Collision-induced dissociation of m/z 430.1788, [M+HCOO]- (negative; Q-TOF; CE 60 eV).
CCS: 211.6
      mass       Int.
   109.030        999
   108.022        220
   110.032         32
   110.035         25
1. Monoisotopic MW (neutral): 385.1802
2. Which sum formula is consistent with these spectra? C21H24FN3O3
3. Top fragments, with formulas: 109.030 C6H5O2-
4. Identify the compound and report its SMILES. O=C(NCC1COc2ccccc2O1)NC1CCN(c2ccc(F)cc2)CC1
